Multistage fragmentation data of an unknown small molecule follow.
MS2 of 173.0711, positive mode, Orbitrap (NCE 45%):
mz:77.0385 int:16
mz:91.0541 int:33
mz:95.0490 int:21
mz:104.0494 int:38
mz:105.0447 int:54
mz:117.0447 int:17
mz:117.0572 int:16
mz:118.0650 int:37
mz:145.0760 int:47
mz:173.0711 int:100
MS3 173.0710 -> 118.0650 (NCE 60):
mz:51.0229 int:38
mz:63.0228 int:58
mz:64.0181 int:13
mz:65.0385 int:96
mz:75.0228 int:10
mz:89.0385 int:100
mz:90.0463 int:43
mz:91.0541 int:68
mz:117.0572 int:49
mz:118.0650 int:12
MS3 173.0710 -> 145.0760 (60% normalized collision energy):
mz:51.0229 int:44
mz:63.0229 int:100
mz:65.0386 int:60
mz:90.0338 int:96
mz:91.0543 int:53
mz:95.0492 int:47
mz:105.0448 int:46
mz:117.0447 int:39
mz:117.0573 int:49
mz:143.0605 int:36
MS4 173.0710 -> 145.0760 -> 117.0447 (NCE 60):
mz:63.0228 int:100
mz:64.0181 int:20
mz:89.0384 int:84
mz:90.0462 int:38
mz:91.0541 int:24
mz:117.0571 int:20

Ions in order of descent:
C10H9N2O+ -(C2HNO)-> C8H8N+
C10H9N2O+ -(CO)-> C9H9N2+ -(C2H4)-> C7H5N2+
{"adduct": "[M+H-H2O]+", "formula": "C10H10N2O2", "smiles": "Cc1cc(C)n2ccc(C(=O)O)c2n1"}
